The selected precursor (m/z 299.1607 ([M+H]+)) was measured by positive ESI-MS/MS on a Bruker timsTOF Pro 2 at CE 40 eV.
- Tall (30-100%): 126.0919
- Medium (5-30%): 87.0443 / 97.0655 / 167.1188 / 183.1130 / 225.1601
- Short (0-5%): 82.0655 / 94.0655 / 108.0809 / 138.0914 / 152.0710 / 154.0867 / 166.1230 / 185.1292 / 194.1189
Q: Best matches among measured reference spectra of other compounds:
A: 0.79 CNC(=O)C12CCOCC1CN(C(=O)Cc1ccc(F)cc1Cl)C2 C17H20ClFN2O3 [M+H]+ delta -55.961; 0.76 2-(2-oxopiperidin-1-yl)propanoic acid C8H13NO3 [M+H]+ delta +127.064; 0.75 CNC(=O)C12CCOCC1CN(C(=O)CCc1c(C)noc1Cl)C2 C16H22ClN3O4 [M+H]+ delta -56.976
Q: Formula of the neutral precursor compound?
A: C14H22N2O5
Q: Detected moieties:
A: carboxylic acid, amide, pyrrolidine
Q: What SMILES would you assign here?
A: O1CCC2(C(=O)NC)CN(C(=O)C(C)(C)C(=O)O)CC2C1
